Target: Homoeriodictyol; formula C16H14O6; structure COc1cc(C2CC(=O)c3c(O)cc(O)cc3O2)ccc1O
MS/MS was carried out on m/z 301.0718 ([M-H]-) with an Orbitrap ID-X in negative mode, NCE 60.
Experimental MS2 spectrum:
63.0237:31 65.0030:52 83.0136:24 107.0137:36 108.0216:51 134.0373:100 136.0166:30 151.0037:20
